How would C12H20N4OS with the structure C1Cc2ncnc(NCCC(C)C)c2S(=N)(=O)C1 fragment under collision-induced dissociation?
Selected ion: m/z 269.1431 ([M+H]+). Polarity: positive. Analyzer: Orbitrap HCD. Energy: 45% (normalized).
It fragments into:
above 30% of base peak: [236.1217]
5-30%: [112.0214 / 136.0869 / 139.0324 / 166.0434 / 178.0434 / 206.1653 / 269.1434]
